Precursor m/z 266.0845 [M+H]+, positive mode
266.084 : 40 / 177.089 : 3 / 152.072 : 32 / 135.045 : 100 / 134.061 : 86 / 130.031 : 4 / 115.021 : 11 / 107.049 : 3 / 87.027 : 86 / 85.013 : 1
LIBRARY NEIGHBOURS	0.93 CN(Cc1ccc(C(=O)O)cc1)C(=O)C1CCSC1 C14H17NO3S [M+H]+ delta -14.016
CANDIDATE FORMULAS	C13H15NO3S (-0.2 ppm), C10H16FNO4S (-4.5 ppm), C8H15F4NO2S (+4.8 ppm), C11H12FN5S (-9.5 ppm), C9H11N7OS (+10.0 ppm); 23 CHNOPSFCl formulas within 10 ppm
FORMULA	C13H15NO3S
PRECURSOR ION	C13H16NO3S+
FRAGMENTS	135.045 C8H7O2+, 134.061 C8H8NO+, 87.027 C4H7S+
SMILES	C1CSCC1C(=O)NCc1ccc(C(=O)O)cc1
INSTRUMENT	Bruker timsTOF Pro 2
COLLISION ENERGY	20 eV
CCS	165.0
